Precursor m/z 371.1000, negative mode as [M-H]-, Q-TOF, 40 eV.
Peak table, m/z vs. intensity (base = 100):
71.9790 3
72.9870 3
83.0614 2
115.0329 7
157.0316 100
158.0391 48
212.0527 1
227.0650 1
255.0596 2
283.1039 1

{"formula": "C15H18F2N4O3S", "smiles": "CCCn1c(O)nnc1SC(C)C(=O)Nc1ccc(OC(F)F)cc1"}
